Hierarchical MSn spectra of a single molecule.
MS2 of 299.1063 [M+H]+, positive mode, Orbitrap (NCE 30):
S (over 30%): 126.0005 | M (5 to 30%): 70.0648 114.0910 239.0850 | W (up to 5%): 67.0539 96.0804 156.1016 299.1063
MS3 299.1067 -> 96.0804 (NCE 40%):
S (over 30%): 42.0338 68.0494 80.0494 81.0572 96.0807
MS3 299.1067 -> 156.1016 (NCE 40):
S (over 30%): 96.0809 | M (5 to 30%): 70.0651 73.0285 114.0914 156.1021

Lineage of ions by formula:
C13H19N2O4S+ -(C7H9NO4S)-> C6H10N+
C13H19N2O4S+ -(C5H5NO2S)-> C8H14NO2+
formula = C13H18N2O4S
smiles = Cc1nscc1C(=O)N(CCC(=O)O)CC1CCCO1
